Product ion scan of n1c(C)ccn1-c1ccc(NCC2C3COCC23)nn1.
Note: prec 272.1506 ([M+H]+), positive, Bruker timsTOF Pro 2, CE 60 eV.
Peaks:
67.0290/18.3
77.0386/100.0
79.0291/25.3
79.0541/20.5
81.0447/25.9
83.0604/23.1
132.0564/20.7
133.0637/20.1
Collision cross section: 168.7
